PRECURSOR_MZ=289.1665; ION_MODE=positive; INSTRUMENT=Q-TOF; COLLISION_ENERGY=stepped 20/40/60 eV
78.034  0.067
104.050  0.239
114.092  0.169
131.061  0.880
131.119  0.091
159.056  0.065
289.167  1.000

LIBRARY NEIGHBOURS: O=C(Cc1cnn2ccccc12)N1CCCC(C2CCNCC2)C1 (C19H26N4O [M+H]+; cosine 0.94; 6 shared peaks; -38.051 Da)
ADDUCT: [M+H]+
FORMULA: C15H20N4O2
SMILES: CN1CCOC(CNC(=O)Cc2cnn3ccccc23)C1
